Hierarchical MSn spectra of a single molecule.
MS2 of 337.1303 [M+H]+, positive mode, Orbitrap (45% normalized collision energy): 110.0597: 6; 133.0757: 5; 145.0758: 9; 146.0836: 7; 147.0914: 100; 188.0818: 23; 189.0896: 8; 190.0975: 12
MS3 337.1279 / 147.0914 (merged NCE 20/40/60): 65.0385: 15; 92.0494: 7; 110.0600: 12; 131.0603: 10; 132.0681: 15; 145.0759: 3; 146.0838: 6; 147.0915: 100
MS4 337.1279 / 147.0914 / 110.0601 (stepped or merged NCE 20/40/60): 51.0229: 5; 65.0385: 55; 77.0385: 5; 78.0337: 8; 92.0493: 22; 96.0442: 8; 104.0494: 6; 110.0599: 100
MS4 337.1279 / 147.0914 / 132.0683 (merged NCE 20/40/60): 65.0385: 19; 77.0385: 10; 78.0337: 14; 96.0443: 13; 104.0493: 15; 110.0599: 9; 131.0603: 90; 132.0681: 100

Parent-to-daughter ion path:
C18H17N4O3+, minus C9H6N2O3 gives C9H11N2+, minus CH3 gives C8H8N2+
Which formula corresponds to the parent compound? C18H16N4O3
SMILES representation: Cc1ccn2c(C(=O)NN=Cc3ccc4c(c3)OCO4)c(C)nc2c1
